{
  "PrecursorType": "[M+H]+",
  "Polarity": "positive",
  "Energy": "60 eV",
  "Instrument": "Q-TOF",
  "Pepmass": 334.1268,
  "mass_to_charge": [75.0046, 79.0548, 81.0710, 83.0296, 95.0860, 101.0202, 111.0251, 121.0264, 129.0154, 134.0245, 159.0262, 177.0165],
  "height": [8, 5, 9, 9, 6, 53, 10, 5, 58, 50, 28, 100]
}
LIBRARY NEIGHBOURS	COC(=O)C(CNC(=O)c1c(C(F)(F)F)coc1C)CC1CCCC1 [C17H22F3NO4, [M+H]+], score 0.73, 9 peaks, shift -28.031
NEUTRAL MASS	333.1188
CANDIDATE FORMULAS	C15H18F3NO4 (+2.2 ppm), C21H19NOS (+2.4 ppm), C15H22Cl2FN3 (+6.1 ppm), C8H15F4N7O3 (+6.8 ppm); 62 CHNOPSFCl formulas within 10 ppm
FORMULA	C15H18F3NO4
FRAGMENTS	177.0165 C7H4F3O2+, 121.0264 C5H4F3+, 101.0202 C5H3F2+, 95.0860 C7H11+, 81.0710 C6H9+, 79.0548 C6H7+
SMILES	Cc1occ(C(F)(F)F)c1C(=O)N1CCCC(CC(=O)O)CC1
